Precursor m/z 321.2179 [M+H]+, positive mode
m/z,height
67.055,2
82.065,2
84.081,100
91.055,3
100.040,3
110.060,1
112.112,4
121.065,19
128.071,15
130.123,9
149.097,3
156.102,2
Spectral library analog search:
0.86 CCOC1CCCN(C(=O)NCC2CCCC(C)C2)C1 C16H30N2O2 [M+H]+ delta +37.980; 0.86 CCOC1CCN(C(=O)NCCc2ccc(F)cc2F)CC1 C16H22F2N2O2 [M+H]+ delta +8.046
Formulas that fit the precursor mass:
C11H28N8OS (-0.2 ppm), C15H29FN2O4 (-1.6 ppm), C18H28N2O3 (+2.0 ppm), C16H33O4P (-3.2 ppm), C16H25FN6 (-5.8 ppm); 15 CHNOPSFCl formulas within 10 ppm
What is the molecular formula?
C18H28N2O3
Q: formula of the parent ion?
C18H29N2O3+
Structure, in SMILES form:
c1ccc(OC)cc1CC(C)NC(=O)N1CCC(OCC)CC1
Instrument:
Bruker timsTOF Pro 2
Which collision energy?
40 eV
CCS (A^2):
177.7
